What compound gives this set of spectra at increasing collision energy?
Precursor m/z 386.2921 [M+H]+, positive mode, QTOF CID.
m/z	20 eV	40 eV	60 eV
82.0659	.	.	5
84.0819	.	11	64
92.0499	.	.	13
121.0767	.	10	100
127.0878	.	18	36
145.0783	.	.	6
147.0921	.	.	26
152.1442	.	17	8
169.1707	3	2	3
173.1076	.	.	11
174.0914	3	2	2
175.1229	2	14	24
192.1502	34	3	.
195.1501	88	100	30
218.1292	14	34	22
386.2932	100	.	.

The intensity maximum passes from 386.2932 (C22H36N5O+) at low energy to 121.0767 (C7H9N2+) at high energy.
List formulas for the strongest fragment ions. 218.1292 C12H16N3O+, 195.1501 C11H19N2O+, 192.1502 C11H18N3+, 175.1229 C11H15N2+, 173.1076 C11H13N2+, 152.1442 C10H18N+, 147.0921 C9H11N2+, 127.0878 C6H11N2O+
Assigned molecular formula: C22H35N5O
What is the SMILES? Cc1ccc(N2CCC(NC(=O)NC3CCN(C4CCCC4)CC3)CC2)nc1
